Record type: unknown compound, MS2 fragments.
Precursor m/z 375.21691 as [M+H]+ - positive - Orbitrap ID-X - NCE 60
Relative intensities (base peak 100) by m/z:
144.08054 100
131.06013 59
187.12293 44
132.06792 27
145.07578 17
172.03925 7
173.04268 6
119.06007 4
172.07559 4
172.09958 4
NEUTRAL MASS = 374.2107
FORMULA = C23H26N4O
CLASS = Organoheterocyclic compounds / Indoles and derivatives
GROUPS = amide; benzene ring; indole; imidazole
SMILES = CC(C)CC(NC(=O)Cc1cn(C)c2ccccc12)c1nc2ccccc2[nH]1
